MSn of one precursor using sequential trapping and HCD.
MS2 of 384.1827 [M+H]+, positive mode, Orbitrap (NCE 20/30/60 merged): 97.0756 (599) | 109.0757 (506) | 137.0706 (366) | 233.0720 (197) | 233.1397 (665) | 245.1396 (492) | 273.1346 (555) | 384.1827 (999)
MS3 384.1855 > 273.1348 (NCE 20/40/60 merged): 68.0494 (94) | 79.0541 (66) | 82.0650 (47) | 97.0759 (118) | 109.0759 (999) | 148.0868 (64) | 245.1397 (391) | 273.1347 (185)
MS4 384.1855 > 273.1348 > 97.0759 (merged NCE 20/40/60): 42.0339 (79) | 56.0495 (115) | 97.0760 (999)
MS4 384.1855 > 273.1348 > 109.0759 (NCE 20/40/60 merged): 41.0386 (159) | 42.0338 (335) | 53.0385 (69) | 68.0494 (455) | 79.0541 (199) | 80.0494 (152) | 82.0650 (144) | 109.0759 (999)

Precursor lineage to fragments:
C20H23FN5O2+ -(C6H6FN)-> C14H17N4O2+ -(C9H8N2O2)-> C5H9N2+
C20H23FN5O2+ -(C6H6FN)-> C14H17N4O2+ -(C8H8N2O2)-> C6H9N2+
{"formula": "C20H22FN5O2", "smiles": "CCCc1cc(=O)n(CC(=O)Nc2cccc(F)c2)c(-n2nc(C)cc2C)n1"}
